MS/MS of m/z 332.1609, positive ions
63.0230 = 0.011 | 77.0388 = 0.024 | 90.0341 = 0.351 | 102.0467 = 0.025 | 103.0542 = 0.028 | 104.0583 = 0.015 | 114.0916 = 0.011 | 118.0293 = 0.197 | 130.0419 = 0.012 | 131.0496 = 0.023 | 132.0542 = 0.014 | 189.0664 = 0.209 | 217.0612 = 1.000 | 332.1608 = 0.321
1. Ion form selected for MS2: [M+H]+
2. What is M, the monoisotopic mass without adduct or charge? 331.1532
3. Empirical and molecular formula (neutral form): C17H21N3O4
4. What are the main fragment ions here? 217.0612 C11H9N2O3+, 189.0664 C10H9N2O2+, 90.0341 C6H4N+
5. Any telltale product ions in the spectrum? 77.0388 = phenyl
6. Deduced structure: COCc1nnc(-c2cccc(C(=O)N3CCOCC(C)C3)c2)o1
7. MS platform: Bruker timsTOF Pro 2
8. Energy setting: 20/40/60 eV combined
9. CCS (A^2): 185.0
